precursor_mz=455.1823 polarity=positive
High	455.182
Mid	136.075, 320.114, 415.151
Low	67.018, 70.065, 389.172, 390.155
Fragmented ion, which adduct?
[M+H]+
Possible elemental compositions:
C25H22N6O3 (-0.7 ppm), C22H28F2N2O4S (+2.7 ppm), C19H32F2N2O4S2 (-4.7 ppm); 121 CHNOPSFCl formulas within 5 ppm
Based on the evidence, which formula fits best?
C25H22N6O3
What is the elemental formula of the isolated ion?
C25H23N6O3+
So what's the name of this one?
Tirabrutinib
Enter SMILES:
CC#CC(=O)N1CCC(n2c(=O)n(-c3ccc(Oc4ccccc4)cc3)c3c(N)ncnc32)C1
MS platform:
Orbitrap ID-X
Collision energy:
NCE 20
